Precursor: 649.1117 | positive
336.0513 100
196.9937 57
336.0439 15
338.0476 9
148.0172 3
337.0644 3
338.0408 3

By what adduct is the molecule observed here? [2M+Na]+. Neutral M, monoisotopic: 313.0606. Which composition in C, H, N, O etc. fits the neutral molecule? C14H16FNO2S2. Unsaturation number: 7. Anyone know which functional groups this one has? methoxy; benzene ring; thiazole; aryl fluoride. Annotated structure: COc1ccc(F)cc1CS(=O)CCc1scnc1C. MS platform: Bruker timsTOF Pro 2. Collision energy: 40 eV. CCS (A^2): 231.3.
